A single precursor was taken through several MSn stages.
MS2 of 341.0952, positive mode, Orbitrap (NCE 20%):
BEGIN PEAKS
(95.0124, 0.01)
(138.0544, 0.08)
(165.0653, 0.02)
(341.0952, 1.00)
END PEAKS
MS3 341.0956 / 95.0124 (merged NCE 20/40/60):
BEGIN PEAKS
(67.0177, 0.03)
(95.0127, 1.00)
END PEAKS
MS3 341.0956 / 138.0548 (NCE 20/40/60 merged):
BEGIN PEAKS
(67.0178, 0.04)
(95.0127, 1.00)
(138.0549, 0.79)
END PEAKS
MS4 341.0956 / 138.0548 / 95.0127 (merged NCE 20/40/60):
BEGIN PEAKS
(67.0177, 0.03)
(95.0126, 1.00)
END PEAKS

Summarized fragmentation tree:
C18H17N2O3S+, minus C13H14N2OS gives C5H3O2+
C18H17N2O3S+, minus C11H9NOS gives C7H8NO2+, minus C2H5N gives C5H3O2+
Question: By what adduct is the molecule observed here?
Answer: [M+H]+
Question: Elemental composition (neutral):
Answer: C18H16N2O3S
Question: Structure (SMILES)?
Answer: O=C(c1ccco1)N1CCN(c2csc3ccccc3c2=O)CC1
